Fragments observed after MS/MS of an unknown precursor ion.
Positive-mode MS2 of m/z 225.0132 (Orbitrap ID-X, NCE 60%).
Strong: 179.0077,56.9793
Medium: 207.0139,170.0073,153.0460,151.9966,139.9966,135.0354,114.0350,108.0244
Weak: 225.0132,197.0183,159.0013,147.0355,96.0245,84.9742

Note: [M+H]+ assumed; M = 225.0132 - 1.0073 = 224.0059 Da.
5 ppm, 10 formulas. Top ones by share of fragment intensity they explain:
C10H9O2PS -0.7 ppm, 59%
C11H9ClOS -1.5 ppm, 41%
C9H5FN2O2S +1.5 ppm, 97%
C6H6F2N2O3S -3.6 ppm, 66%
Fragment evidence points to C9H5FN2O2S; deviation +1.5 ppm, 8 rings plus double bonds.
Main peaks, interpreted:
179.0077 C8H4FN2S+, loss of formic acid (or H2O + CO) (CH2O2)
159.0013 C8H3N2S+, loss of CH3FO2
96.0245 C5H3FN+, loss of C4H3NO2S
Assign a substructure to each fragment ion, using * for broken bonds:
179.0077 *c1csc(-c2ncccc2F)n1
159.0013 *c1csc(-c2ncccc2*)n1
96.0245 *c1ncccc1F
We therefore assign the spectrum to O=C(O)c1csc(-c2ncccc2F)n1, a compound of formula C9H5FN2O2S.
